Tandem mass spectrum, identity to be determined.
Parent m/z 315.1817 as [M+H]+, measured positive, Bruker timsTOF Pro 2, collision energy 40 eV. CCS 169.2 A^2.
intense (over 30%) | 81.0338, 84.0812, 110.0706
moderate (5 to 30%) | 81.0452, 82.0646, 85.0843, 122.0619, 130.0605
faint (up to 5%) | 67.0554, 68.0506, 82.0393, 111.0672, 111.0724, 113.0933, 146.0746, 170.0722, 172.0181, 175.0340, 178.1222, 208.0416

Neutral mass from [M+H]+: 315.1817 - 1.0073 = 314.1744 Da.
Against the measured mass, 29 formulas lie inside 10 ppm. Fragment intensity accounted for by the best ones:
C17H22N4O2 +0.5 ppm, 60%
C10H22N10S -1.7 ppm, 60%
C10H19FN10O +5.4 ppm, 60%
The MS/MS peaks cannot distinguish C17H22N4O2 from C10H22N10S. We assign C17H22N4O2 (+0.5 ppm error, RDBE 9).
Sub-formulas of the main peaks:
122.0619 C7H8NO+, loss of C10H15N3O
84.0812 C5H10N+, loss of C12H13N3O2; tetrahydropyridinium (piperidine type)
82.0646 C5H8N+, loss of C12H15N3O2
81.0452 C4H5N2+, loss of C13H18N2O2
81.0338 C5H5O+, loss of C12H18N4O
Q: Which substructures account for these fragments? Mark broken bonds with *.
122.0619 *CC(=O)N1CCC(*)CC1
84.0812 *C1CCN(*)CC1
82.0646 *C1CCN(*)CC1
81.0452 *c1cccnn1
Structure: CN(c1cccnn1)C1CCN(C(=O)CCc2ccco2)CC1 (C17H22N4O2).
